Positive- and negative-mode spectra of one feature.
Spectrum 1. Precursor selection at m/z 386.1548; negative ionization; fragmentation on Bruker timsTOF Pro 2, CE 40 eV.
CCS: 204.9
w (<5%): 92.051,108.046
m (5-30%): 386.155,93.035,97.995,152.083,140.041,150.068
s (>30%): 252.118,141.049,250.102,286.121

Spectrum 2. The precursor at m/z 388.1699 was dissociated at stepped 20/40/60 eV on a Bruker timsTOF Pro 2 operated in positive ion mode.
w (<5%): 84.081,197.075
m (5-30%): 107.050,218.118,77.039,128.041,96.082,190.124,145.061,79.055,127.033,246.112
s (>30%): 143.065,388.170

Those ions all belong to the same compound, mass 387.1621 from 386.1548 as [M-H]-, 387.1626 from 388.1699 as [M+H]+.
Q: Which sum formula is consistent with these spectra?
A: C20H25N3O3S
Q: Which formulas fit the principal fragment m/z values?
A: from the [M-H]- precursor, 252.118 C12H18N3OS-, 250.102 C12H16N3OS-, 141.049 C6H9N2S-, 97.995 C3H2N2S-, 93.035 C6H5O-
Q: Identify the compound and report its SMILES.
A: CC(C)c1csc(NC(=O)C2CCN(C(=O)COc3ccccc3)CC2)n1
Q: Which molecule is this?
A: 1-(2-phenoxyacetyl)-N-[4-(propan-2-yl)-1,3-thiazol-2-yl]piperidine-4-carboxamide
